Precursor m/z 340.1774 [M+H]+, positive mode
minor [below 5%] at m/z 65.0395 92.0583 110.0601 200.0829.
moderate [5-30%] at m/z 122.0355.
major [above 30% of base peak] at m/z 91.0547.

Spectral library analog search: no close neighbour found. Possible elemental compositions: C15H30FNO2S2 (-0.2 ppm), C18H21N5O2 (+1.8 ppm), C17H26ClN3O2 (-3.6 ppm), C13H19F2N9 (-8.9 ppm); 33 CHNOPSFCl formulas within 10 ppm. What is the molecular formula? C18H21N5O2. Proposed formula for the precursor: C18H22N5O2+. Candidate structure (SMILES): Cc1noc(C)c1CN(C)C(=O)Nc1cnn(Cc2ccccc2)c1. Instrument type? Bruker timsTOF Pro 2. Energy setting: 40 eV. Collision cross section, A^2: 187.2.
